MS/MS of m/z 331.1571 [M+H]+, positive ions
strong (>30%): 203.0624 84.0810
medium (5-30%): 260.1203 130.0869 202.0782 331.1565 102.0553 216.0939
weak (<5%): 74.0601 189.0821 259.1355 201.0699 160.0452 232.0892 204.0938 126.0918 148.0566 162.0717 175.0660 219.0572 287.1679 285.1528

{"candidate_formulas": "C14H20F2N4O3 (-1.6 ppm), C17H19FN4O2 (+1.9 ppm), C12H28ClN2O4P (+7.0 ppm), C15H29Cl2FO2 (-9.2 ppm), C15H27N2O2PS (-9.9 ppm); 50 CHNOPSFCl formulas within 10 ppm", "formula": "C17H19FN4O2", "smiles": "Cc1cc(F)ccc1-n1ccc(C(=O)N2CCCNC(=O)C2C)n1", "instrument": "Bruker timsTOF Pro 2", "collision_energy": "40 eV", "ccs": "178.9"}
